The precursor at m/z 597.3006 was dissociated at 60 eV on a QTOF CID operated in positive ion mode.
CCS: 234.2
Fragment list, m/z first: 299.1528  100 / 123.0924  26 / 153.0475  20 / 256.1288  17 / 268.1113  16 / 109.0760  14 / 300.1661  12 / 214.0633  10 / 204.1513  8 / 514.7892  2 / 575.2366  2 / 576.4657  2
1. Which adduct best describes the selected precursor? [2M+H]+
2. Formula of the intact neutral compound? C13H22N4O2S
3. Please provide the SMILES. CNCC1CCCN1S(=O)(=O)c1cn2c(n1)CCCC2
4. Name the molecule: [(1-{5H,6H,7H,8H-imidazo[1,2-a]pyridine-2-sulfonyl}pyrrolidin-2-yl)methyl](methyl)amine
